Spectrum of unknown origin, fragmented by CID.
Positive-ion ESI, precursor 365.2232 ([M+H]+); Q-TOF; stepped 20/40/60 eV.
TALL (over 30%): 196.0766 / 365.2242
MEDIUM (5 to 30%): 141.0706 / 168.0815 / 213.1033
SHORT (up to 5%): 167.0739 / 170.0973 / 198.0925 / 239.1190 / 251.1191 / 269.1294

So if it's [M+H]+, the molecule itself is 365.2232 - 1.0073 = 364.2159 Da.
Considering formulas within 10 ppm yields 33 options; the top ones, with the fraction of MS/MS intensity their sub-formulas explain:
C16H28N8S +0.4 ppm, 37%
C23H28N2O2 +2.3 ppm, 100%
C16H25FN8O +6.6 ppm, 51%
C18H26F2N6 -7.6 ppm, 37%
C19H24N8 +9.7 ppm, 37%
C23H28N2O2 explains the most fragment signal, so it is taken as the formula (+2.3 ppm, 11 rings plus double bonds).
Interpretation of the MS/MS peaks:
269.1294 C16H17N2O2+, loss of C7H12
251.1191 C16H15N2O+, loss of C7H14O
239.1190 C15H15N2O+, loss of C8H14O
213.1033 C13H13N2O+, loss of C10H16O
196.0766 C13H10NO+, loss of C10H19NO
168.0815 C12H10N+, loss of C11H19NO2
167.0739 C12H9N+, loss of C11H20NO2
For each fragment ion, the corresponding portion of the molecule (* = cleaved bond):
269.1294 *OCCC(*)NC(=O)c1ccc(-c2ccccc2)nc1C
213.1033 *NC(=O)c1ccc(-c2ccccc2)nc1C
196.0766 *C(=O)c1ccc(-c2ccccc2)nc1C
168.0815 *c1ccc(-c2ccccc2)nc1C
Verdict: Cc1nc(-c2ccccc2)ccc1C(=O)NC1CCOC2(CCCCC2)C1 (formula C23H28N2O2).
